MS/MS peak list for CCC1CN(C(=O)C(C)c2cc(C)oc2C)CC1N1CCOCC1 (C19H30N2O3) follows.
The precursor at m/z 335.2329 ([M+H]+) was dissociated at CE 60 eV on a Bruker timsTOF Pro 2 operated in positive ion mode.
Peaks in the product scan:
67.054 <64> C5H7+
79.054 <71> C6H7+
81.070 <116> C6H9+
95.049 <107> C6H7O+
95.086 <162> C7H11+
98.097 <218> C6H12N+
100.076 <166> C5H10NO+
123.081 <999> C8H11O+
CCS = 174.6
